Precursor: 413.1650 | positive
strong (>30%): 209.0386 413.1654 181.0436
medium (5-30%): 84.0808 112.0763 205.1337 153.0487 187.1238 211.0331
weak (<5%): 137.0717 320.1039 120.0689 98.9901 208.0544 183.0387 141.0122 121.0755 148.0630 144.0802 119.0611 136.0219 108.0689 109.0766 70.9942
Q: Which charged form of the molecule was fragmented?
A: [M+H]+
Q: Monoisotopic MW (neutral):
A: 412.1569
Q: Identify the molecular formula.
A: C21H24N4O3S
Q: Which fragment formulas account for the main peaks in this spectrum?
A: 181.0436 C8H9N2OS+, 112.0763 C6H10NO+, 84.0808 C5H10N+
Q: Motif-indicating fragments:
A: 84.0808 = tetrahydropyridinium (piperidine type)
Q: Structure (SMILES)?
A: O=C(Nc1ccccc1)C1CCCN(C(=O)Cc2csc(N3CCCC3=O)n2)C1
Q: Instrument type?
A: Bruker timsTOF Pro 2
Q: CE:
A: stepped 20/40/60 eV
Q: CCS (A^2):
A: 192.2
